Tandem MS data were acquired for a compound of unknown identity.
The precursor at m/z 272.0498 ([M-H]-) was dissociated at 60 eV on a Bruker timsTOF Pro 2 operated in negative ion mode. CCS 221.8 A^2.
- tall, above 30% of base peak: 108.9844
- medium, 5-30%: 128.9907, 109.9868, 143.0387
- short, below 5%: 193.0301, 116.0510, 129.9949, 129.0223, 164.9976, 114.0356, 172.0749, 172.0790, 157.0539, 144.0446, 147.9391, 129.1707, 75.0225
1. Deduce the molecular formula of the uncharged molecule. C12H13ClFNO3
2. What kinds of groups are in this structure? carboxylic acid, amide, benzene ring, aryl fluoride, aryl chloride
3. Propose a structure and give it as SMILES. Fc1cc(C(=O)N(C)C(CC)C(=O)O)ccc1Cl
